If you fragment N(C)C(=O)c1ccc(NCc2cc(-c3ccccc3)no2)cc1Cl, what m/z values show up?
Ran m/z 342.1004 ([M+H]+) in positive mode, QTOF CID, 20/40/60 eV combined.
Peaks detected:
intense, > 30 %: m/z 197.048 [C9H10ClN2O+]; 311.059 [C17H12ClN2O2+]
moderate, 5–30 %: m/z 77.039 [C6H5+]; 103.055; 104.050 [C7H6N+]; 130.066 [C9H8N+]; 140.027 [C7H7ClN+]; 146.060 [C9H8NO+]; 158.061 [C10H8NO+]; 166.006 [C8H5ClNO+]
CCS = 188.7
